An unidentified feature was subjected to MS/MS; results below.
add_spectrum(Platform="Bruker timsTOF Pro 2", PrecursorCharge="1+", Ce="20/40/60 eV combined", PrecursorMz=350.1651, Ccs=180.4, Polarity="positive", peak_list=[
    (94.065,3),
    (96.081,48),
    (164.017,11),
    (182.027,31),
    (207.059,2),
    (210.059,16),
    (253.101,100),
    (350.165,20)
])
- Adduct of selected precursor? [M+H]+
- Molecular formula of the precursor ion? C16H24N5O2S+
- Fragment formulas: 253.101 C12H17N2O2S+, 210.059 C10H12NO2S+, 182.027 C8H8NO2S+, 164.017 C8H6NOS+, 96.081 C6H10N+
- Neutral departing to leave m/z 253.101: C4H7N3
- Which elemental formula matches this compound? C16H23N5O2S
- What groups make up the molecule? ester, tertiary amine, piperidine, thiazole
- Resolved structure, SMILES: CCOC(=O)c1csc(C2CCN(Cc3nnc(C)n3C)CC2)n1
